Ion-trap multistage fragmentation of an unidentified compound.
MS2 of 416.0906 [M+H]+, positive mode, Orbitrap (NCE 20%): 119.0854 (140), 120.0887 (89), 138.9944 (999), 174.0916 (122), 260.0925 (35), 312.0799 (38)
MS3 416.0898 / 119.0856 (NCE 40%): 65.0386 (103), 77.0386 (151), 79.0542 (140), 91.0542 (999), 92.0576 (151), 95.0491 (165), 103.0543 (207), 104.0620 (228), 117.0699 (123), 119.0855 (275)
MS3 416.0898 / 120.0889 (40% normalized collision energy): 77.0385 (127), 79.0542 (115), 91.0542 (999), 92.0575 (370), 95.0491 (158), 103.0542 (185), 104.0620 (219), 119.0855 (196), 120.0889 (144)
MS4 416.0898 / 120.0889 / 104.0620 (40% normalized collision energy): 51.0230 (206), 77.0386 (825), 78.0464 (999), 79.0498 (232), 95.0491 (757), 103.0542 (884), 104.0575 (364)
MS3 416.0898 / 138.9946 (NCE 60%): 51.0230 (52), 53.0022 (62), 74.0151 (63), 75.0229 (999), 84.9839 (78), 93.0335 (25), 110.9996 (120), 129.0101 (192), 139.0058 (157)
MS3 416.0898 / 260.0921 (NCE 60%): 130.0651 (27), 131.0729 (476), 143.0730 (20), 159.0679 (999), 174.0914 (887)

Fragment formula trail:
C21H19ClNO6+, minus C14H15NO5 gives C7H4ClO+
C21H19ClNO6+, minus C7H5ClO2 gives C14H14NO4+
1. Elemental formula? C21H18ClNO6
2. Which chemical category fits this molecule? Benzoylindoles
3. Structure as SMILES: COc1ccc2c(c1)c(CC(=O)OCC(=O)O)c(C)n2C(=O)c1ccc(Cl)cc1
4. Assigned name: acemetacin
